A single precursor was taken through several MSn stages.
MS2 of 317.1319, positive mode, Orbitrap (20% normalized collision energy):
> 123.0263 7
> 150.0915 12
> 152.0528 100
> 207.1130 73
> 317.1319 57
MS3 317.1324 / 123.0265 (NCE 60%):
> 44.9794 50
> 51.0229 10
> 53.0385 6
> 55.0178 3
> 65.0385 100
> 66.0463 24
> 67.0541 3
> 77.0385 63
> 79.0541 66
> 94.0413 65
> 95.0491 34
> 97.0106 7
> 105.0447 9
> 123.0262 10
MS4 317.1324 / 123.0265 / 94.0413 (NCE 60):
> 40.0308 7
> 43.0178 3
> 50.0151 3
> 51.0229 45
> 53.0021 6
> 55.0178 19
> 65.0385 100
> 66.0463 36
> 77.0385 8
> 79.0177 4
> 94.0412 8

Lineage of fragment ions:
C17H21N2O2S+, minus C10H14N2O2 gives C7H7S+
Adduct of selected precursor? [M+H]+
Suggest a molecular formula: C17H20N2O2S
Assigned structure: c1(NC(=O)CN2CCc3sccc3C2)ccc(OCC)cc1
